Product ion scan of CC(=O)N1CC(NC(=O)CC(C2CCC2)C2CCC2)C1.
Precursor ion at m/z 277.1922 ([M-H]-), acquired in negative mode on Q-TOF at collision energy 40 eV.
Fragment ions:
abundant, >30%: 206.154
less abundant, 5-30%: 163.114, 84.046, 93.046, 180.138, 235.180
CCS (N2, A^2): 174.9
